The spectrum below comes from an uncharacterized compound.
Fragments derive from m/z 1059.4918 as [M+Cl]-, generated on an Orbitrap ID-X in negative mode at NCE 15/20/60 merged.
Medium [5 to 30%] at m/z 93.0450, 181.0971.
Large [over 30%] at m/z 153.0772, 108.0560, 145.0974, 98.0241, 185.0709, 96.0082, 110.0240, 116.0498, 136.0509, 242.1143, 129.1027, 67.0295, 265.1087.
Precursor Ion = C50H68ClN14O10-
Formula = C50H68N14O10
Smiles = CCCCC(NC(C)=O)C(=O)NC1CC(=O)NCCCCC(C(=O)O)NC(=O)C(Cc2c[nH]c3ccccc23)NC(=O)C(CCCN=C(N)N)NC(=O)C(Cc2ccccc2)NC(=O)C(Cc2cnc[nH]2)NC1=O
Name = Bremelanotide
